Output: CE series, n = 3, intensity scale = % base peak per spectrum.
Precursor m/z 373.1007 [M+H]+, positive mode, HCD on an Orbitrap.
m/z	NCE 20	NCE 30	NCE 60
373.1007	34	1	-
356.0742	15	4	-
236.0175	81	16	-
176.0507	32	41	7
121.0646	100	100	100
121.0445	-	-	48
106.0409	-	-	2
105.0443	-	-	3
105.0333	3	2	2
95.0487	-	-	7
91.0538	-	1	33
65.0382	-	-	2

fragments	356.0742 C19H15FNO3S+; 236.0175 C11H7FNO2S+; 121.0646 C8H9O+; 91.0538 C7H7+
formula	C19H17FN2O3S
smiles	COc1cccc(CNC(=O)CSc2ncc(-c3ccc(F)cc3)o2)c1
